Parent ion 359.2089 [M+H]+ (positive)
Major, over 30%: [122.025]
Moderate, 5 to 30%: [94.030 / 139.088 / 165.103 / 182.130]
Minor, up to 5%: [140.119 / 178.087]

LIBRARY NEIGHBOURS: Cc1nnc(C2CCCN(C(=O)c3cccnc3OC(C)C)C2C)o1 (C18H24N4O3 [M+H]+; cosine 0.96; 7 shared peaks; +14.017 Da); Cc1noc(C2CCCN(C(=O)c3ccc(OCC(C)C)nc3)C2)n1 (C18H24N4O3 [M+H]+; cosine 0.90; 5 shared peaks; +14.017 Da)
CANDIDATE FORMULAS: C16H27FN4O4 (0.0 ppm), C18H31ClN2O3 (-1.9 ppm), C19H26N4O3 (+3.2 ppm), C13H31FN4O4S (-9.4 ppm), C12H31N4O6P (+9.8 ppm); 44 CHNOPSFCl formulas within 10 ppm
FORMULA: C19H26N4O3
GROUPS: amide, pyridine, piperidine
SMILES: Cc1nnc(C2CCCN(C(=O)c3cccnc3OCC(C)C)C2C)o1
INSTRUMENT: Bruker timsTOF Pro 2
COLLISION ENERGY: 40 eV
CCS: 185.8
